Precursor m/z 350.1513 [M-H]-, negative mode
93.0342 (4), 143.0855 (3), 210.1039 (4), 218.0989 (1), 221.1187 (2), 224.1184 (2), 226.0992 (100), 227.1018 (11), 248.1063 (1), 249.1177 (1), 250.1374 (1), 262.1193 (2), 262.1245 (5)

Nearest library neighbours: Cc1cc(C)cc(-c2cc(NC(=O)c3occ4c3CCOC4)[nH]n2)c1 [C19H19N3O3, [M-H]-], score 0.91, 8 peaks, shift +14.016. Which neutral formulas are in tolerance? C20H21N3O3 (+0.8 ppm), C18H26NO4P (-3.9 ppm), C14H23F2N3O5 (-5.7 ppm); 53 CHNOPSFCl formulas within 10 ppm. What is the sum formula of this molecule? C20H21N3O3. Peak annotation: 226.0992 C13H12N3O-; 210.1039 C13H12N3-; 93.0342 C6H5O-. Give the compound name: N-[3-(2,4,5-trimethylphenyl)-1H-pyrazol-5-yl]-4H,6H,7H-furo[3,4-c]pyran-1-carboxamide. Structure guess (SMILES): Cc1cc(C)c(-c2cc(NC(=O)c3occ4c3CCOC4)[nH]n2)cc1C. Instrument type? Bruker timsTOF Pro 2. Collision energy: 60 eV. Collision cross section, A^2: 197.5.
